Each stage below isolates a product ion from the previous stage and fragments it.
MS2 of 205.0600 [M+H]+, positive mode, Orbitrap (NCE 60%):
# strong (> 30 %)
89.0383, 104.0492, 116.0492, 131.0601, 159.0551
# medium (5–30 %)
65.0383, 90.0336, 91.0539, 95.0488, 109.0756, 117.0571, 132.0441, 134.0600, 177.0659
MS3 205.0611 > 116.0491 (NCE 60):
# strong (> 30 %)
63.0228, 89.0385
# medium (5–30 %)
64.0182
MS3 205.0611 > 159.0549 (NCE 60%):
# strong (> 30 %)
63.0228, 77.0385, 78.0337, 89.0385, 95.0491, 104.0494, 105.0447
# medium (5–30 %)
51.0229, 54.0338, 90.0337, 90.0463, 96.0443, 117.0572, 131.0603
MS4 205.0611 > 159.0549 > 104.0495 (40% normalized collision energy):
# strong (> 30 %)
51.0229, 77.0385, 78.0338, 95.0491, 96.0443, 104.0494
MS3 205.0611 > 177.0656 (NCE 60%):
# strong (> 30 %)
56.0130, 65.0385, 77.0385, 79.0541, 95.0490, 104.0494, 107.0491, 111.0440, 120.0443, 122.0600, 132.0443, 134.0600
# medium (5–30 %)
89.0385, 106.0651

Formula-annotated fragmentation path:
C10H9N2O3+ -(CH2O2)-> C9H7N2O+ -(C2HNO)-> C7H6N+
C10H9N2O3+ -(CO)-> C9H9N2O2+
{"formula": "C10H8N2O3", "smiles": "O=C(O)c1cccc(-n2cc[nH]c2=O)c1"}
